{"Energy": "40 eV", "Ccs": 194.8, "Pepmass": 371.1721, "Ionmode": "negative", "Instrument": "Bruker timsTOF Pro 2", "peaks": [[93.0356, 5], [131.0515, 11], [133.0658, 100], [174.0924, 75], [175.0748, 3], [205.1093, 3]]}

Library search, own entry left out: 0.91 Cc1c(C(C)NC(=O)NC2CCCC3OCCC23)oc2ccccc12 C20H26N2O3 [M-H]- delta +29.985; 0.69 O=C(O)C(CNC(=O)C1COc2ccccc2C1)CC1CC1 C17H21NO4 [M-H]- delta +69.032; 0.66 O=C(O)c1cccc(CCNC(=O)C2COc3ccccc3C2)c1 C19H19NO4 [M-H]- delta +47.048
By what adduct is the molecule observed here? [M+HCOO]-
Which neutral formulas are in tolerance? C15H26ClF3N2 (+0.7 ppm), C18H22N4O2 (-1.2 ppm), C9H24FN8O2P (-1.5 ppm), C15H31FO2S2 (-3.2 ppm), C13H25F3N4S (-4.0 ppm); 31 CHNOPSFCl formulas within 10 ppm
Q: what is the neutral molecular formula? C18H22N4O2
What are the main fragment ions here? 174.0924 C11H12NO-; 133.0658 C9H9O-; 131.0515 C9H7O-
Anyone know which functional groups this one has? urea, benzene ring, furan, pyrazole
Best-matching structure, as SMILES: Cc1cc(CNC(=O)NC(C)c2oc3ccccc3c2C)n(C)n1
Compound: 3-[(1,3-dimethyl-1H-pyrazol-5-yl)methyl]-1-[(1R)-1-(3-methyl-1-benzofuran-2-yl)ethyl]urea
